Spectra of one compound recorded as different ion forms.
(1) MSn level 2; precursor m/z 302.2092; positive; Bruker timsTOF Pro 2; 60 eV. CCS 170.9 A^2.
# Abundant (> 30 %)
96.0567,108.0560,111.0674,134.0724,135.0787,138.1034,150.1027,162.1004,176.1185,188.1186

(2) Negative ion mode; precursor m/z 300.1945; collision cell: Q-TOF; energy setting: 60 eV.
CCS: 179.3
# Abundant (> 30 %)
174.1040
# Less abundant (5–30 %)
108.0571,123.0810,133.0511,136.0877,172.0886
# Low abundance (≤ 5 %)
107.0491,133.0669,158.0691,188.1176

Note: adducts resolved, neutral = 301.2019 from 302.2092 as [M+H]+, 301.2018 from 300.1945 as [M-H]-.
1. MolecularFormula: C15H23N7
2. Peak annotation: from the [M+H]+ precursor, 188.1186 C11H14N3+, 176.1185 C10H14N3+, 150.1027 C8H12N3+, 135.0787 C7H9N3+, 111.0674 C4H7N4+
3. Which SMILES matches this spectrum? CC(C)c1n[nH]c(C2CN(c3ncnn3C)CC2C2CC2)n1
